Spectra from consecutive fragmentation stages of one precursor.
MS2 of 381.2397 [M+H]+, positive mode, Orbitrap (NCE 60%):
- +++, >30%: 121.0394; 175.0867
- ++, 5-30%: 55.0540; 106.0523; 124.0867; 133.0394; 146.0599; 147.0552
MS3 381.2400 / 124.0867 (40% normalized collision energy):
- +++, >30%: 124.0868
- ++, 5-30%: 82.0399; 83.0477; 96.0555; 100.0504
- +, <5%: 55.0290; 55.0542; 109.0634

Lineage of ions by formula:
C21H29N6O+, minus C15H19N3O gives C6H10N3+
formula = C21H28N6O
smiles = n12c(nnc1C1CCCCN1C(=O)c1ccc(NCC3CC3)nc1)CCCC2
